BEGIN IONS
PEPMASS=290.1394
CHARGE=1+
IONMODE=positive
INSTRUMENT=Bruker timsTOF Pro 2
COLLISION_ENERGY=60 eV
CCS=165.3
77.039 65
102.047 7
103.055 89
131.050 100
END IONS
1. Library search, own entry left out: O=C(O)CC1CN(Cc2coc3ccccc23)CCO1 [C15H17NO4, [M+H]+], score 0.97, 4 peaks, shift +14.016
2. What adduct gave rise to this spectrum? [M+H]+
3. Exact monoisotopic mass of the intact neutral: 289.1314
4. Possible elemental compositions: C8H21ClFN5O3 (+1.5 ppm), C16H19NO4 (+2.5 ppm), C10H20N5O3P (+6.0 ppm), C13H23NO4S (-9.2 ppm); 22 CHNOPSFCl formulas within 10 ppm
5. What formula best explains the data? C16H19NO4
6. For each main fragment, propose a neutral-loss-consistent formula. 131.050 C9H7O+; 103.055 C8H7+; 77.039 C6H5+
7. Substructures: ester, alcohol, methoxy, tertiary amine, benzene ring, piperidine, furan
8. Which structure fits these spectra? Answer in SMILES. C1(C(=O)OC)C(O)CCCN1Cc1coc2ccccc12
